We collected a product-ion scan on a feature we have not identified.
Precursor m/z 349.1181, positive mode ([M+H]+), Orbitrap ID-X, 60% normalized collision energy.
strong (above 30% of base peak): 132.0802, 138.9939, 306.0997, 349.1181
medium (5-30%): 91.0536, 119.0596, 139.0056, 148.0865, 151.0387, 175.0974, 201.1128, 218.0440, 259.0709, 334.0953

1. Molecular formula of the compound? C20H16N2O4
2. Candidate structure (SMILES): COc1ccc2c(=O)c3c(=O)n(-c4ccc(C)cc4)c(C)nc3oc2c1
